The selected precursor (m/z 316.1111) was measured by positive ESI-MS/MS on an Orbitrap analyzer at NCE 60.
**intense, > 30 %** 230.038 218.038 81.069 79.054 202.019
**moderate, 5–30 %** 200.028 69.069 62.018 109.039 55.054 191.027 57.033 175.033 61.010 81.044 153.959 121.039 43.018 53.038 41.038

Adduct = [M+H]+
Neutral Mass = 315.1041
Formula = C16H17N3O2S
Smiles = c1c(-c2cccs2)nn2ccn(CC3CCCOC3)c(=O)c12
